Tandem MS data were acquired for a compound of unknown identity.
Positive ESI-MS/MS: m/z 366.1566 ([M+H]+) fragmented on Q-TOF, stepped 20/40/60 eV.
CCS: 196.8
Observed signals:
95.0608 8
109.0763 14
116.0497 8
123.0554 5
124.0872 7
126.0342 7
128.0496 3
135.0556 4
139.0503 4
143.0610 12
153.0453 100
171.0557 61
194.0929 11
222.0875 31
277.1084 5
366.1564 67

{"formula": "C19H19N5O3", "groups": "amide; lactam; nitrile; benzene ring; morpholine; pyrazole", "smiles": "c1(C2C(C(=O)N3CCc4c(C#N)cccc43)OCC(=O)N2C)cnn(C)c1"}
